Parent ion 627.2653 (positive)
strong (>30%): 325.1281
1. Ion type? [2M+Na]+
2. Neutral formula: C15H18N4O3
3. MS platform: Bruker timsTOF Pro 2
4. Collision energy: 40 eV
5. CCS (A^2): 252.8
